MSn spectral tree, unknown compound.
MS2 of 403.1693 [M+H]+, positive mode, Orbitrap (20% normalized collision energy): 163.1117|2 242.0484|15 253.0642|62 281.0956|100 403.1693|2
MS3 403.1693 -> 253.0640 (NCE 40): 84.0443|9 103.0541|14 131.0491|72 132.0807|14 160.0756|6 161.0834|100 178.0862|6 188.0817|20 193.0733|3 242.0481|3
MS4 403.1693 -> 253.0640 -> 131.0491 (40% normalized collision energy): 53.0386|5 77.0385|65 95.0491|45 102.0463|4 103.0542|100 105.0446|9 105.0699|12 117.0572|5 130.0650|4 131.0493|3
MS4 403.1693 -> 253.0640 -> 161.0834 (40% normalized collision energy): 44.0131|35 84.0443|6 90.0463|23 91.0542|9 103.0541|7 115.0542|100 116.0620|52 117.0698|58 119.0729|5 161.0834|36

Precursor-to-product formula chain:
C21H27N2O4S+ -(C10H14O)-> C11H13N2O3S+ -(C2H6N2O2S)-> C9H7O+
C21H27N2O4S+ -(C10H14O)-> C11H13N2O3S+ -(CH2NO2S)-> C10H11NO+
Question: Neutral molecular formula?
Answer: C21H26N2O4S
Question: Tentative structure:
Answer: CCc1ccc(OCCCNS(=O)(=O)c2ccc(C3CNC(=O)C3)cc2)cc1
Question: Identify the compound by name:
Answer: N-[3-(4-ethylphenoxy)propyl]-4-(5-oxopyrrolidin-3-yl)benzenesulfonamide
